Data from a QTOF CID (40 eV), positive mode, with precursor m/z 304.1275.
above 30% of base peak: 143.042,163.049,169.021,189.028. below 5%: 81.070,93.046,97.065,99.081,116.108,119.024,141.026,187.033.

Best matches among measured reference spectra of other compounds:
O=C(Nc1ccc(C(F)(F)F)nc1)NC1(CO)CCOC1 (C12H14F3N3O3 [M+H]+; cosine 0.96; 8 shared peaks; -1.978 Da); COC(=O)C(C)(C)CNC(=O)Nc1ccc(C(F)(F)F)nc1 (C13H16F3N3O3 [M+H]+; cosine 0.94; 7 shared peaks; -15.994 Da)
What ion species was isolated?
[M+H]+
Predicted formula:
C13H16F3N3O2
Determine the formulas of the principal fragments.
189.028 C7H4F3N2O+; 163.049 C6H6F3N2+
What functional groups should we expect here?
urea, pyridine, trifluoromethyl
Which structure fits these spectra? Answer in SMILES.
FC(F)(F)c1ccc(NC(=O)NCC2(C)CCOC2)cn1
Name:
3-[(3-methyloxolan-3-yl)methyl]-1-[6-(trifluoromethyl)pyridin-3-yl]urea
